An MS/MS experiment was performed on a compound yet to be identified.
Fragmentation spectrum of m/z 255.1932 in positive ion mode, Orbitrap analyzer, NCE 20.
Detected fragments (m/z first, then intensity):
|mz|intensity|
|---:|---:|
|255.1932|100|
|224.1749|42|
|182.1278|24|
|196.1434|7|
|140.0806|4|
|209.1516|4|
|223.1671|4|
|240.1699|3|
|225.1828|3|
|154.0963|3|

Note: [M+H]+ assumed; M = 255.1932 - 1.0073 = 254.1859 Da.
Against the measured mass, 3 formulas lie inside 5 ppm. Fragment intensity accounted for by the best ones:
C13H25F3O +0.7 ppm, 93%
C11H22N6O +1.6 ppm, 100%
C8H23FN6O2 -2.9 ppm, 0%
Final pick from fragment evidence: C11H22N6O, at +1.6 ppm, RDBE 4.
Subformula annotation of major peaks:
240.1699 C10H20N6O+, loss of a methyl radical (CH3)
224.1749 C10H20N6+, loss of CH3O
223.1671 C10H19N6+, loss of methanol (CH4O)
209.1516 C9H17N6+, loss of C2H6O
140.0806 C4H8N6+, loss of C7H15O
Each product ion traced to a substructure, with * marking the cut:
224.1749 *N(C)c1nc(NCCC)nc(NCCC)n1
223.1671 *N(C)c1nc(NCCC)nc(NCCC)n1
The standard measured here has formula C11H22N6O and structure CCCNc1nc(NCCC)nc(N(C)OC)n1.
